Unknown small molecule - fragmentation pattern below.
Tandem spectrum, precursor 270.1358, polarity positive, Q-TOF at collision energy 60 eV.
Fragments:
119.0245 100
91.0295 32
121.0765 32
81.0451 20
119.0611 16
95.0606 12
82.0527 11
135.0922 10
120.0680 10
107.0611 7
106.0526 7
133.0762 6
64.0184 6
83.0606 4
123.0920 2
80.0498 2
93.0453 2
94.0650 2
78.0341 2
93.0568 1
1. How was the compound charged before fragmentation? [M+H]+
2. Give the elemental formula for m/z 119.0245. C6H3N2O+
3. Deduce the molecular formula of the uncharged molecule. C14H15N5O
4. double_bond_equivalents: 10
5. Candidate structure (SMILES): N#Cc1cc(C(=O)NCC2CCc3nccn3C2)c[nH]1
